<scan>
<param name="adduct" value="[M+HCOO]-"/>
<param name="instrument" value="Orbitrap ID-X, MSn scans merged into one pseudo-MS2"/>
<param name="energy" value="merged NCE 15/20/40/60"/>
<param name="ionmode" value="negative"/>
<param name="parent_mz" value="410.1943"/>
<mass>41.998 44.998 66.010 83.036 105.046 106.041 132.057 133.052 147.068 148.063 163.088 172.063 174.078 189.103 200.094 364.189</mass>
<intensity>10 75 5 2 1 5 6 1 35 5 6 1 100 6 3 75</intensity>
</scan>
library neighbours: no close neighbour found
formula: C19H23N7O
fragments: 364.189 C19H22N7O-; 174.078 C8H8N5-; 147.068 C7H7N4-
diagnostic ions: 41.998 = cyanate
name: N,N-DIMETHYL-4-(4-{5-METHYL-[1,2,4]TRIAZOLO[4,3-A]PYRIMIDIN-7-YL}PIPERAZINE-1-CARBONYL)ANILINE
smiles: Cc1cc(N2CCN(C(=O)c3ccc(N(C)C)cc3)CC2)nc2nncn12
